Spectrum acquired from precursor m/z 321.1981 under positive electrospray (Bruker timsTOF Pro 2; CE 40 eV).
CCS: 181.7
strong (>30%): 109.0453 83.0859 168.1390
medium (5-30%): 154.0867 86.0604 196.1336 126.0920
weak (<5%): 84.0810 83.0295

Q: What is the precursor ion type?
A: [M+H]+
Q: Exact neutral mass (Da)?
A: 320.1900
Q: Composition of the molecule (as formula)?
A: C18H25FN2O2
Q: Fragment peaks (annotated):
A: 168.1390 C10H18NO+, 109.0453 C7H6F+, 83.0859 C6H11+
Q: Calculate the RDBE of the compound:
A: 7
Q: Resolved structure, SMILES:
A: CC(C)NC(=O)CC1(C(=O)NCc2ccc(F)cc2)CCCC1
Q: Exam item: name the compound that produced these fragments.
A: N-[(4-fluorophenyl)methyl]-1-{[(propan-2-yl)carbamoyl]methyl}cyclopentane-1-carboxamide
